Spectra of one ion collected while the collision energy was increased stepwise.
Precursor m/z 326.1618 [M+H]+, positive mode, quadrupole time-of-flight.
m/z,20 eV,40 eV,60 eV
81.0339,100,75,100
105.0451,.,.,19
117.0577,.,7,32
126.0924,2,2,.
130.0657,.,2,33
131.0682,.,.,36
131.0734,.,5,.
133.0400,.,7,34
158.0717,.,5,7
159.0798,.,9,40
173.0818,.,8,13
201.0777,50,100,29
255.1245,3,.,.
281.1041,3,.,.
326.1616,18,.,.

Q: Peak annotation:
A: 201.0777 C10H9N4O+; 173.0818 C9H9N4+; 133.0400 C7H5N2O+; 117.0577 C8H7N+; 105.0451 C6H5N2+; 81.0339 C5H5O+
Q: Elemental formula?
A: C17H19N5O2
Q: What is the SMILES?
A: CCN(Cc1ccco1)C(=O)NCc1ccnc(-n2cccn2)c1
